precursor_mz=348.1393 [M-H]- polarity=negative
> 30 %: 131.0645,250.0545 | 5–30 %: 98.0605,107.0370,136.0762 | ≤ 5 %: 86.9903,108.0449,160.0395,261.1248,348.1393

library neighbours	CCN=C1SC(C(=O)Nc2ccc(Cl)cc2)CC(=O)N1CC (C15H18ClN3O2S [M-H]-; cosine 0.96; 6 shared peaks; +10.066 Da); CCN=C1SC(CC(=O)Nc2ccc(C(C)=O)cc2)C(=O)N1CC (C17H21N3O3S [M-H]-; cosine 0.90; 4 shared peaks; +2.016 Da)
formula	C17H23N3O3S
smiles	CCN=C1SC(C(=O)Nc2cccc(OCC)c2)CC(=O)N1CC
name	N-(3-ethoxyphenyl)-3-ethyl-2-(ethylimino)-4-oxo-1,3-thiazinane-6-carboxamide
instrument	Orbitrap ID-X
collision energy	stepped or merged NCE 15/20/60
